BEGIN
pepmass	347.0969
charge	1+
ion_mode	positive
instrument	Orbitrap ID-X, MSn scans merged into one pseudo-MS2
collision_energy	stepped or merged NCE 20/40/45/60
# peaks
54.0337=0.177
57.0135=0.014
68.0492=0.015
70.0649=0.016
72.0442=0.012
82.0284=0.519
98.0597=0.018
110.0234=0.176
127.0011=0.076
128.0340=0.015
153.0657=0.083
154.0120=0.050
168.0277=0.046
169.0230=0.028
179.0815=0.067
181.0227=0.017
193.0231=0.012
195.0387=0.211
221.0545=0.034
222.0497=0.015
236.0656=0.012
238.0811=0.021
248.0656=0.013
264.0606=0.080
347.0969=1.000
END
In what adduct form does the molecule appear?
[M+H]+
What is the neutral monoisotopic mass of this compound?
346.0900
Give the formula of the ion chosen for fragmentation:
C16H16FN4O2S+
Label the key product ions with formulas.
195.0387 C9H8FN2S+; 153.0657 C7H9N2O2+; 110.0234 C5H4NO2+; 82.0284 C4H4NO+; 54.0337 C3H4N+
Which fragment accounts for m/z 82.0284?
C4H4NO+
Which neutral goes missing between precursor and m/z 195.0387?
C7H8N2O2
Identify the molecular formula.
C16H15FN4O2S
DBE:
11
Which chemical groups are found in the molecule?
amide, benzene ring, piperazine, thiazole, aryl fluoride
Translate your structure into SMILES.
Cc1cc(C(=O)N2CCN(c3nc4ccc(F)cc4s3)CC2)no1
